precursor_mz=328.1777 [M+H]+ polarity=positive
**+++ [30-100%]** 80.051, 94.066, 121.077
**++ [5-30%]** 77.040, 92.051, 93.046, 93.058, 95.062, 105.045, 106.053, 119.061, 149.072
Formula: C17H21N5O2
Precursor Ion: C17H22N5O2+
Fragments: 149.072 C8H9N2O+; 121.077 C7H9N2+; 106.053 C6H6N2+; 105.045 C6H5N2+; 93.058 C6H7N+; 93.046 C5H5N2+; 92.051 C6H6N+; 80.051 C5H6N+
Groups: amide; pyridine; morpholine; pyrazole
Smiles: Cn1cc(C(=O)Nc2ccc(N3CCOCC3)cn2)c(C2CC2)n1
Instrument: Bruker timsTOF Pro 2
Collision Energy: 60 eV
Ccs: 182.6
